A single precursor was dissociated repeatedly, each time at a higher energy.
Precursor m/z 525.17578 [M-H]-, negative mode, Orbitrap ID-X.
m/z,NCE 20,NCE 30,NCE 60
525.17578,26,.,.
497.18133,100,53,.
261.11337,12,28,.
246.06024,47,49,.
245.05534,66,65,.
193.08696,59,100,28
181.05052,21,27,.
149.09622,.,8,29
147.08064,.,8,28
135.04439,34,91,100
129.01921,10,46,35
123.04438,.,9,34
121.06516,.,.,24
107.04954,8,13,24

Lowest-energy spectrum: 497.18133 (C27H29O9-) on top. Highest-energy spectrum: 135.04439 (C8H7O2-) on top.
FRAGMENTS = 497.18133 C27H29O9-, 261.11337 C15H17O4-, 149.09622 C10H13O-, 147.08064 C10H11O-, 135.04439 C8H7O2-, 123.04438 C7H7O2-, 121.06516 C8H9O-, 107.04954 C7H7O-
FORMULA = C28H30O10
NAME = Physalin F
SMILES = C123OC45OCC6C(=O)OC(CC6(C)C1C4=O)C2(C)OC(=O)C3(O)CCC1C5CC2OC23CC=CC(=O)C13C
MAIN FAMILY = Solanaceae
